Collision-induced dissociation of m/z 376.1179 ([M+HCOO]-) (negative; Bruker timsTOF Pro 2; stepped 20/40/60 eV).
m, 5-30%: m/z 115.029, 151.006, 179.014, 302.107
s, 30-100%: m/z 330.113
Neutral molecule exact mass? 331.1200. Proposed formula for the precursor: C17H19ClN5O3-. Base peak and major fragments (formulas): 330.113 C16H17ClN5O-. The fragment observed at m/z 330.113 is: C16H17ClN5O-. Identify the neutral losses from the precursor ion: CH2O2 (formic acid from the adduct) to 330.113. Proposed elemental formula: C16H18ClN5O. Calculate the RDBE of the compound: 10. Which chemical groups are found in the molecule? amide; benzene ring; aryl chloride. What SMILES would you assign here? O=C(NC12CCC(CC1)CC2)c1ccc(-n2cnnn2)cc1Cl.
